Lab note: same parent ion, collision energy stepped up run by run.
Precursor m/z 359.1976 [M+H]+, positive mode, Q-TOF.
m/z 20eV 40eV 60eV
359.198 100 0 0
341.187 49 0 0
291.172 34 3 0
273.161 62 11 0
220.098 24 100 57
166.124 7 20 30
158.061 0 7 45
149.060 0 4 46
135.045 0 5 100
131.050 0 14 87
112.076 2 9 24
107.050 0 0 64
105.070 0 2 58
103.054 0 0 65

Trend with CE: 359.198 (C20H27N2O4+) dominant early, 135.045 (C8H7O2+) dominant late.
Fragments	341.187 C20H25N2O3+; 291.172 C16H23N2O3+; 273.161 C16H21N2O2+; 220.098 C12H14NO3+; 166.124 C10H16NO+; 158.061 C10H8NO+; 149.060 C9H9O2+; 135.045 C8H7O2+
Formula	C20H26N2O4
Smiles	CC1(C)CN(C(=O)C2CC2)CCN1C(=O)CCc1ccc(C(=O)O)cc1
